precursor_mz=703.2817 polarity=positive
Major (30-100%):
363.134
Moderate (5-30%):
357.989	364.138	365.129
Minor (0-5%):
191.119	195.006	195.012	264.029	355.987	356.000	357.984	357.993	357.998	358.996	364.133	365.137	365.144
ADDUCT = [2M+Na]+
NEUTRAL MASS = 340.1457
FORMULA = C16H24N2O4S
GROUPS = sulfone, urea, benzene ring, piperidine
SMILES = CC1CCN(C(=O)NCCOc2ccc(S(C)(=O)=O)cc2)CC1
INSTRUMENT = Bruker timsTOF Pro 2
COLLISION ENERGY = 40 eV
CCS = 248.2
